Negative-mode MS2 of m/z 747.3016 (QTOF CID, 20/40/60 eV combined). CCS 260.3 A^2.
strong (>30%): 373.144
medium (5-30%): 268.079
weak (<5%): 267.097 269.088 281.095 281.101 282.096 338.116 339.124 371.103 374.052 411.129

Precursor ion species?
[2M-H]-
Neutral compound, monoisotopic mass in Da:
374.1543
Formula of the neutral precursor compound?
C22H19FN4O
Output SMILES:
Cc1ccccc1CN(Cc1cccnc1)C(=O)c1cc(F)cc2[nH]cnc12
Exam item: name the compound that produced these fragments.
6-fluoro-N-[(2-methylphenyl)methyl]-N-[(pyridin-3-yl)methyl]-1H-1,3-benzodiazole-4-carboxamide
